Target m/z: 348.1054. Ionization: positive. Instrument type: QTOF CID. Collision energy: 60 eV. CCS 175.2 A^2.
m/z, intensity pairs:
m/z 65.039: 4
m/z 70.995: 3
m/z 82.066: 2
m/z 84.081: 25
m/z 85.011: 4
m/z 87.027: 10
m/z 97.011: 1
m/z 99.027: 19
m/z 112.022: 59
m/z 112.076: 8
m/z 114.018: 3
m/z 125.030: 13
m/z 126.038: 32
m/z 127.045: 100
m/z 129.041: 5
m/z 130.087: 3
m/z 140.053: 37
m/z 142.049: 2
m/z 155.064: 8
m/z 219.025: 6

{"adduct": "[M+H]+", "precursor_ion": "C13H22N3O4S2+", "formula": "C13H21N3O4S2", "rdbe": "5", "smiles": "CCc1cnc(CCNS(=O)(=O)N2CCCC(C(=O)O)C2)s1", "name": "1-{[2-(5-ethyl-1,3-thiazol-2-yl)ethyl]sulfamoyl}piperidine-3-carboxylic acid"}
